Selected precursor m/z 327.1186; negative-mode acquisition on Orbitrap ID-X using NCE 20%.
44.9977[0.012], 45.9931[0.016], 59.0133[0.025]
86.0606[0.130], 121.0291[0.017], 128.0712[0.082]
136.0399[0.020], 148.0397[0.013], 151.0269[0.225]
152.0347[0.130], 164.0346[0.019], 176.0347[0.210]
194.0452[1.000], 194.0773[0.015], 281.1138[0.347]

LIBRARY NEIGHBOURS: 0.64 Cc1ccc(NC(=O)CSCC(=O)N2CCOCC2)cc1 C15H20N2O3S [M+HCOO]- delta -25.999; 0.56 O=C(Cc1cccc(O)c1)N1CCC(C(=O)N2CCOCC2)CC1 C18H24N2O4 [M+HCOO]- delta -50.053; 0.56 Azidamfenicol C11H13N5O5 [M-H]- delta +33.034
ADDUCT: [M+HCOO]-
NEUTRAL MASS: 282.1216
CANDIDATE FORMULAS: C14H19FN2OS (+0.7 ppm), C12H21F2O3P (+2.7 ppm), C13H18N2O5 (-4.2 ppm), C11H17F3N2O3 (+4.5 ppm); 10 CHNOPSFCl formulas within 5 ppm
FORMULA: C13H18N2O5
PRECURSOR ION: C14H19N2O7-
NEUTRAL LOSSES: CH2O2 (formic acid from the adduct) to 281.1138
CLASS: Benzenoids > Benzene and substituted derivatives
GROUPS: amide; alcohol; nitro; benzene ring
SMILES: CC(C)C(=O)NC(CO)C(O)c1ccc([N+](=O)[O-])cc1
NAME: Corynecin III
